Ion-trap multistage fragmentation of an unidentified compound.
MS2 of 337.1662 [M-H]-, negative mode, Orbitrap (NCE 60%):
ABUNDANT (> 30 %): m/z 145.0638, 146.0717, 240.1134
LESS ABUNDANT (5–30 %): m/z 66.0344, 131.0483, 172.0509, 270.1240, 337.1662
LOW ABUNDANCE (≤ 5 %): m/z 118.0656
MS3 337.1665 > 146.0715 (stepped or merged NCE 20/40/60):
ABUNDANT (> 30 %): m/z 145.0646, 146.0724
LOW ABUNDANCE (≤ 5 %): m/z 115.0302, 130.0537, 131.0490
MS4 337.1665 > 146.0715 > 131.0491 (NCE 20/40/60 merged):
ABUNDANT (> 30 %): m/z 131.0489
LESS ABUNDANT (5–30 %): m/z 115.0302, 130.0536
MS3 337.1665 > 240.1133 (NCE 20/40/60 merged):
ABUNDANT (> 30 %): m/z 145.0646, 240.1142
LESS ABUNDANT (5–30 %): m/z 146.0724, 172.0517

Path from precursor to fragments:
C19H21N4O2- -(C11H13NO2)-> C8H8N3- -(CH3)-> C7H5N3-
C19H21N4O2- -(C5H7NO)-> C14H14N3O-
formula	C19H22N4O2
smiles	C1COCCC1(CC(=O)Nc1ccc2nc(C)[nH]c2c1)n1cccc1
